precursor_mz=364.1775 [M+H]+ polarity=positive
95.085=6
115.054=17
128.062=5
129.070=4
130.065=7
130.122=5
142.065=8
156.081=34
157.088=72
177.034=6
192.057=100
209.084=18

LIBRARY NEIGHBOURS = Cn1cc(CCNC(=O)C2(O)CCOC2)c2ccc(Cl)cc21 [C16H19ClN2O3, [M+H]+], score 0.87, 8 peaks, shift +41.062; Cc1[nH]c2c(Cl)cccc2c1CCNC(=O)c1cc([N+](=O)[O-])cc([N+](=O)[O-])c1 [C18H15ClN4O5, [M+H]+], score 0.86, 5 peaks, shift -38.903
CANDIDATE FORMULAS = C20H21N5O2 (+1.9 ppm), C19H26ClN3O2 (-3.1 ppm), C11H28Cl2FN7O (-3.9 ppm); 28 CHNOPSFCl formulas within 5 ppm
FORMULA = C19H26ClN3O2
DIAGNOSTIC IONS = 130.065 = indolylmethyl (quinolinium)
SMILES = Cn1cc(CCNC(=O)NC2CCC(CO)CC2)c2ccc(Cl)cc21
INSTRUMENT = Orbitrap ID-X, MSn scans merged into one pseudo-MS2
COLLISION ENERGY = stepped or merged NCE 15/20/40/60
